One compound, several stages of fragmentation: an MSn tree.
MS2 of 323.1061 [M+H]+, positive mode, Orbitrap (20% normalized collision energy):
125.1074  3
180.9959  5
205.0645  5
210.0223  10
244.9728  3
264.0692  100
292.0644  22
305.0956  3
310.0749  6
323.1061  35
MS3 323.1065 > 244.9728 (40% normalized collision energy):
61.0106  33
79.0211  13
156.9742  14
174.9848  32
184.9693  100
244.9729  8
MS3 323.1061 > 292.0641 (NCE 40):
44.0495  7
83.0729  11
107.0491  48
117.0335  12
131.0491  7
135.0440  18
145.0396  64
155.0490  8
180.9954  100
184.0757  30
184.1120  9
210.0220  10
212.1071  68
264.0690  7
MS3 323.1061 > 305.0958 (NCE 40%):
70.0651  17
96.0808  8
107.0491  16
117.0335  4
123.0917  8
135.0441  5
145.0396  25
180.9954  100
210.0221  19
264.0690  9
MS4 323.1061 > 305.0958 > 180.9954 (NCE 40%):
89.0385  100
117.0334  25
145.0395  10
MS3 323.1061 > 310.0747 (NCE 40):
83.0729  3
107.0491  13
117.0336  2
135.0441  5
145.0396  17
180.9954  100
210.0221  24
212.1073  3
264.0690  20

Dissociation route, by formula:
C15H19N2O4S+ -(CH5N)-> C14H14NO4S+
C15H19N2O4S+ -(H2O)-> C15H17N2O3S+ -(C7H12N2)-> C8H5O3S+
FORMULA: C15H18N2O4S
SMILES: CNC(=O)C1CCCN(S(=O)(=O)c2cccc3ccoc23)C1
